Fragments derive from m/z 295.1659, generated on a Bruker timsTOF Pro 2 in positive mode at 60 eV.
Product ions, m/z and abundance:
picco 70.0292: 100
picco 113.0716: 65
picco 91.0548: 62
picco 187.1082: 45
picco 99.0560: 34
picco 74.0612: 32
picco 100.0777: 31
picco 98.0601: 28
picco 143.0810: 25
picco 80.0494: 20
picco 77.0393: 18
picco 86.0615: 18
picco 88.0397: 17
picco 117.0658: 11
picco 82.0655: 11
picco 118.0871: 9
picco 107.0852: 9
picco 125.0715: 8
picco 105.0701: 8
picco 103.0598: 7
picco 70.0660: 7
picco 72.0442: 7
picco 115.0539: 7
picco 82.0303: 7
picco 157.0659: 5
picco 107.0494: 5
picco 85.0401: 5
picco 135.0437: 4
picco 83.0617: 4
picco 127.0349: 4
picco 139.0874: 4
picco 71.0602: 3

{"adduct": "[M+H]+", "formula": "C15H22N2O4", "smiles": "Cc1ccc(OCCNC(=O)N2CCOC(CO)C2)cc1"}
